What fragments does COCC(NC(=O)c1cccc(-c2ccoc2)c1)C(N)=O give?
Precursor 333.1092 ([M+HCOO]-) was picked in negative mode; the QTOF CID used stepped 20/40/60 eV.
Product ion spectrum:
143.048 3 C10H7O-
185.062 4 C12H9O2-
186.055 6 C11H8NO2-
255.077 100 C14H11N2O3-
287.103 98 C15H15N2O4-
